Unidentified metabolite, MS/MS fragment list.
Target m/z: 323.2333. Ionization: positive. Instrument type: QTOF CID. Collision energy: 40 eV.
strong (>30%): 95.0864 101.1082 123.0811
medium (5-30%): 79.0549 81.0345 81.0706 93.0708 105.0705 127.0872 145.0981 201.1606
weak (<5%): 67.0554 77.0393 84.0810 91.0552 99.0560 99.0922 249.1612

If [M+H]+ is correct, the neutral compound is 323.2333 - 1.0073 = 322.2260 Da.
How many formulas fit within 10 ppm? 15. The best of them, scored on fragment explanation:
C18H30N2O3 +1.2 ppm, 92%
C12H31N6O2P +4.4 ppm, 60%
C14H26N8O +9.5 ppm, 87%
m/z 145.0981 -> C6H13N2O2+ (from C18H30N2O3); no match within C14H26N8O.
Result: C18H30N2O3 explains the most MS/MS signal at +1.2 ppm, RDBE 5.
Fragment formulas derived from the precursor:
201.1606 C10H21N2O2+, loss of C8H10O
127.0872 C6H11N2O+, loss of C12H20O2
123.0811 C8H11O+, loss of C10H20N2O2
101.1082 C5H13N2+, loss of C13H18O3
95.0864 C7H11+, loss of C11H20N2O3
81.0345 C5H5O+, loss of C13H26N2O2
79.0549 C6H7+, loss of C12H24N2O3
Cleavage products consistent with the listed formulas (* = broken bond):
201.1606 *N1CCCN(C(=O)OCC(C)C)CC1
123.0811 *C(=O)C1C2CCCCC21
101.1082 *N1CCCN(*)CC1
95.0864 *C1C2CCCCC12
The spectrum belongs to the C18H30N2O3 compound CC(C)COC(=O)N1CCCN(C(=O)C2C3CCCCC32)CC1.
